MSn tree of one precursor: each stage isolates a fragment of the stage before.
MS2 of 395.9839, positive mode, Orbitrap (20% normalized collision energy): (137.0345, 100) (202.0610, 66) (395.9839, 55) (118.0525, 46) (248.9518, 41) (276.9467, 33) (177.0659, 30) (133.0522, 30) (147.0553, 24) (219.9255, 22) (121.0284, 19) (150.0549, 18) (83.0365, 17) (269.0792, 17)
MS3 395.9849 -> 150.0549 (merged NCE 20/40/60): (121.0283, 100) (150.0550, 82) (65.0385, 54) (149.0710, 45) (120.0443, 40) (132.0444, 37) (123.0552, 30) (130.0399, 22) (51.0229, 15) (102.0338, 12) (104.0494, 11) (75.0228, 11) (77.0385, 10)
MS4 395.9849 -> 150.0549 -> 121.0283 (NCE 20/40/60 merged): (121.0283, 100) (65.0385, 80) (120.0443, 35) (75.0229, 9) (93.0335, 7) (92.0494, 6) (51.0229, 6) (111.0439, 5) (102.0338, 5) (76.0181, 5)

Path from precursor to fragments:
C14H11IN3O3+ -(C6H3IN2O)-> C8H8NO2+ -(CH3N)-> C7H5O2+
{"adduct": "[M+H]+", "formula": "C14H10IN3O3", "smiles": "N#Cc1ccccc1OCC(=O)NN=Cc1ccc(I)o1"}
